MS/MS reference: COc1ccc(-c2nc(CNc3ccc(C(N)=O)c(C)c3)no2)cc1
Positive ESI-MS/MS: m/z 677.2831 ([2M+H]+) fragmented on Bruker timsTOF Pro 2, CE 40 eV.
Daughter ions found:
strong (>30%): 135.0448 163.0876 [C9H11N2O+] 296.1408 [C17H18N3O2+] 322.1173 [C18H16N3O3+] 339.1467 [C18H19N4O3+]
Ion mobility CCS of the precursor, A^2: 258.3
